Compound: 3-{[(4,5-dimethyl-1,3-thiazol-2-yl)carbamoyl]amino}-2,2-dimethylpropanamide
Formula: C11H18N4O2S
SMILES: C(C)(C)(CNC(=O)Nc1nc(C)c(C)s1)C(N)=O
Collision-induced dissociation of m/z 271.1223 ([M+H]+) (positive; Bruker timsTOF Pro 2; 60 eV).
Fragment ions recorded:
{"peak_list": [
  {"mz": 155.0281, "intensity": 100, "ion": "C6H7N2OS+"},
  {"mz": 87.0267, "intensity": 42},
  {"mz": 85.0111, "intensity": 33},
  {"mz": 128.0170, "intensity": 28},
  {"mz": 100.0765, "intensity": 20, "ion": "C5H10NO+"},
  {"mz": 129.0487, "intensity": 18, "ion": "C5H9N2S+"},
  {"mz": 127.0328, "intensity": 13, "ion": "C5H7N2S+"},
  {"mz": 72.0813, "intensity": 9, "ion": "C4H10N+"},
  {"mz": 100.0221, "intensity": 8, "ion": "C4H6NS+"},
  {"mz": 84.0444, "intensity": 6, "ion": "C4H6NO+"},
  {"mz": 85.9697, "intensity": 4},
  {"mz": 102.0374, "intensity": 3},
  {"mz": 98.0605, "intensity": 2, "ion": "C5H8NO+"}
]}
CCS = 161.0
